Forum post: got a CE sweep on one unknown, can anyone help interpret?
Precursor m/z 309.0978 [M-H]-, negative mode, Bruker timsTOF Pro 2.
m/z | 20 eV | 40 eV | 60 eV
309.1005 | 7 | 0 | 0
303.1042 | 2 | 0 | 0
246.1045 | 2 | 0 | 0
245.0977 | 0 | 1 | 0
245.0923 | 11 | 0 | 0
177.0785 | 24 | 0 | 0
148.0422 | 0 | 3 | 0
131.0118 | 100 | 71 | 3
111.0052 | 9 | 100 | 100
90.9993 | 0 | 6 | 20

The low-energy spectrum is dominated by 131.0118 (C6H2F3-), the high-energy spectrum by 111.0052 (C6HF2-).
{"fragments": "177.0785 C8H9N4O-; 131.0118 C6H2F3-; 111.0052 C6HF2-; 90.9993 C6F-", "formula": "C14H13F3N4O", "smiles": "Cc1nnc(CNC(=O)c2cc(F)c(F)cc2F)n1C1CC1", "name": "N-[(4-cyclopropyl-5-methyl-4H-1,2,4-triazol-3-yl)methyl]-2,4,5-trifluorobenzamide"}
